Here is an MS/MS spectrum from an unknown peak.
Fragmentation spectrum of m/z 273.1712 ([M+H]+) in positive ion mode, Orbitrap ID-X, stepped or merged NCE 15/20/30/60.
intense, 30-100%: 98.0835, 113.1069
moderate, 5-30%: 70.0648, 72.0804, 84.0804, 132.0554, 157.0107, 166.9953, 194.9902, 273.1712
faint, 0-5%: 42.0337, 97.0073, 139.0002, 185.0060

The [M+H]+ assignment implies a neutral mass of 273.1712 - 1.0073 = 272.1639 Da.
Note: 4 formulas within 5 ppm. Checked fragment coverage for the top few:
C7H22ClFN8 -0.3 ppm, 2%
C15H20N4O +0.8 ppm, 81%
C12H21FN4O2 -3.4 ppm, 78%
Of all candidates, C15H20N4O explains the product ions best (+0.8 ppm, RDBE 8).
Top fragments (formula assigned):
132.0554 C7H6N3+, loss of C8H15NO
113.1069 C6H13N2+, loss of C9H8N2O
98.0835 C5H10N2+, loss of C10H11N2O
84.0804 C5H10N+, loss of C10H11N3O
72.0804 C4H10N+, loss of C11H11N3O
70.0648 C4H8N+, loss of C11H13N3O
Fragment-to-structure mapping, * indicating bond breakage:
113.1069 *CN1CCNC(C)C1
98.0835 *N1CCNC(C)C1
84.0804 *CCNC(C)C*
Assigned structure C1(C)CN(Cc2nc(Cc3ccccc3)no2)CCN1; molecular formula C15H20N4O.
